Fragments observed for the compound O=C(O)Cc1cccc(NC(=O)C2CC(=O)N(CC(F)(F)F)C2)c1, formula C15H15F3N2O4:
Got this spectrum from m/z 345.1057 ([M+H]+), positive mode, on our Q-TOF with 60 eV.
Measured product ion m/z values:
DOMINANT (>30%) at m/z 77.0388 [C6H5+], 91.0548, 92.0307 [C3H4F2N+], 96.0444 [C5H6NO+], 106.0648, 110.0214 [C3H3F3N+], 112.0371, 132.0804, 142.0660, 146.0406, 166.0472.
INTERMEDIATE (5-30%) at m/z 138.0522.
